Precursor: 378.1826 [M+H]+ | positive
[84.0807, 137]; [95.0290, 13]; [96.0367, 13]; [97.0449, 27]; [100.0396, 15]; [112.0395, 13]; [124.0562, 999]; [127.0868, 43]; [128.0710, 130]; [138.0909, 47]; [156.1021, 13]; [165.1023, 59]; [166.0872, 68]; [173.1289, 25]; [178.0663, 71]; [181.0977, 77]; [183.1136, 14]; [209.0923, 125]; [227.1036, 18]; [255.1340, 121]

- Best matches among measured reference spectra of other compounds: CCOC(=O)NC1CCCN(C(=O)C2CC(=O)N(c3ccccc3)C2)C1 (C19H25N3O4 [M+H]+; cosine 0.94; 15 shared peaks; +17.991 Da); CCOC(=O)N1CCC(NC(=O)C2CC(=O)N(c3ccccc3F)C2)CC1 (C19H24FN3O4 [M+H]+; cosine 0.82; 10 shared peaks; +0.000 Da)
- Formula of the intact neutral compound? C19H24FN3O4
- Fragmentation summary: 255.1340 C12H19N2O4+, 209.0923 C10H13N2O3+, 128.0710 C6H10NO2+, 124.0562 C7H7FN+, 84.0807 C5H10N+
- Key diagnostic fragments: 84.0807 = tetrahydropyridinium (piperidine type)
- Which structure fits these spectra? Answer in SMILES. CCOC(=O)NC1CCCN(C(=O)C2CC(=O)N(c3ccc(F)cc3)C2)C1
- Instrument: Bruker timsTOF Pro 2
- Collision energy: 40 eV
- CCS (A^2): 190.0
